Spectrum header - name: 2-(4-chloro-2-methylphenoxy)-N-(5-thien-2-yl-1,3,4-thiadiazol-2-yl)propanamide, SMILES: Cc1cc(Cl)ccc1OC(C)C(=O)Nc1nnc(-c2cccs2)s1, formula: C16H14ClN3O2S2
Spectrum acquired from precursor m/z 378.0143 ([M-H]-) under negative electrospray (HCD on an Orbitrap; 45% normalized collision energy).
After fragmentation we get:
mz,intensity,formula
57.9751,6,
68.0010,4,
95.0244,13,
123.0015,2,
141.0105,100,
165.0216,9,
182.9683,3,
235.9948,15,
237.0425,3,
305.9922,7,C13H9ClN3S2-
